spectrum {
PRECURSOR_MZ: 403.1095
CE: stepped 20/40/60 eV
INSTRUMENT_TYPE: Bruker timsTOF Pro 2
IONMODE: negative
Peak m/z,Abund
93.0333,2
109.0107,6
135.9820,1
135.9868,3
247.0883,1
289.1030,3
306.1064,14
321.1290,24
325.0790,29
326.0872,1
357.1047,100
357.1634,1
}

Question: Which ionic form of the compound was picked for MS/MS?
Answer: [M+HCOO]-
Question: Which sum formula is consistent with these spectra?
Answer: C16H23ClN2O3S
Question: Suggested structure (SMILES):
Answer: COCCC(=O)N1CCC(NC(=O)C(C)c2ccc(Cl)s2)CC1
Question: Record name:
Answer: 2-(5-chlorothiophen-2-yl)-N-[1-(3-methoxypropanoyl)piperidin-4-yl]propanamide
